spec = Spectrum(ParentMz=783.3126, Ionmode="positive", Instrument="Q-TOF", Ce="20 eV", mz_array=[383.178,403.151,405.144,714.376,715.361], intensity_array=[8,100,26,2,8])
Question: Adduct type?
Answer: [2M+Na]+
Question: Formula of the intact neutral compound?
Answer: C18H25ClN4O3
